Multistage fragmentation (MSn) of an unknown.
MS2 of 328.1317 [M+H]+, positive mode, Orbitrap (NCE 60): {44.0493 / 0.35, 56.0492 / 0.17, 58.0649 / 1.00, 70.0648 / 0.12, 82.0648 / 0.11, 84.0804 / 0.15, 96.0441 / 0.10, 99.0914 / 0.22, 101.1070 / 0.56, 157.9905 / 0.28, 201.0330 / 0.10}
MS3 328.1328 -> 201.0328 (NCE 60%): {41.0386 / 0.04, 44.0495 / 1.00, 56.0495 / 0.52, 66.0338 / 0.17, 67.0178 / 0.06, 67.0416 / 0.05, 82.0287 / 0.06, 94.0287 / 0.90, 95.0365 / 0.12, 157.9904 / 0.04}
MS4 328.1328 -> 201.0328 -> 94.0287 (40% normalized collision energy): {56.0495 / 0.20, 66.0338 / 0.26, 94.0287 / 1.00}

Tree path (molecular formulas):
C14H22N3O4S+ -(C7H13NO)-> C7H9N2O3S+ -(C2H5NO2S)-> C5H4NO+
{"formula": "C14H21N3O4S", "smiles": "CCOc1ccncc1S(=O)(=O)N1CCCN(C(C)=O)CC1", "name": "1-{4-[(4-ethoxypyridin-3-yl)sulfonyl]-1,4-diazepan-1-yl}ethan-1-one"}
